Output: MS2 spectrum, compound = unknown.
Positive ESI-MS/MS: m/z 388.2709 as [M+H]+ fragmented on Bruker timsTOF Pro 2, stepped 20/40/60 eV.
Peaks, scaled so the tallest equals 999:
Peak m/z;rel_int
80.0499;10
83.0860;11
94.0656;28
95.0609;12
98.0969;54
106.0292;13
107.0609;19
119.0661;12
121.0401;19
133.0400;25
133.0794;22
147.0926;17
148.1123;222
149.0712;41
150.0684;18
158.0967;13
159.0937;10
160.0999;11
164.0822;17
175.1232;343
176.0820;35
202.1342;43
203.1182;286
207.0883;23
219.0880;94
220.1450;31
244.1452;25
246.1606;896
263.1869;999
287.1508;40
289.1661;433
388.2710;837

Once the [M+H]+ adduct is accounted for, M = 388.2709 - 1.0073 = 387.2636 Da.
Even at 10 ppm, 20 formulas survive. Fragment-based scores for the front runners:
C21H33N5O2 +0.5 ppm, 99%
C16H34ClN9 +2.7 ppm, 89%
C19H32F3N5 +6.8 ppm, 89%
C16H31F2N9 -8.8 ppm, 82%
On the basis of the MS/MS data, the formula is C21H33N5O2 (+0.5 ppm; 8 rings and double bonds).
The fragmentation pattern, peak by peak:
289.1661 C15H21N4O2+, loss of C6H13N
263.1869 C14H23N4O+, loss of C7H11NO
246.1606 C14H20N3O+, loss of C7H14N2O
219.0880 C10H11N4O2+, loss of C11H23N
203.1182 C12H15N2O+, loss of C9H19N3O
175.1232 C11H15N2+, loss of C10H19N3O2
98.0969 C6H12N+, loss of C15H22N4O2
Give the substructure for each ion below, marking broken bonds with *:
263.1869 *NCCNC(=O)c1ccnc(N2CCCC(C)C2)c1
246.1606 *CCNC(=O)c1ccnc(N2CCCC(C)C2)c1
203.1182 *C(=O)c1ccnc(N2CCCC(C)C2)c1
175.1232 *c1ccnc(N2CCCC(C)C2)c1
Identified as c1(N2CCCC(C)C2)cc(C(=O)NCCNC(=O)NC2CCCCC2)ccn1 (molecular formula C21H33N5O2).
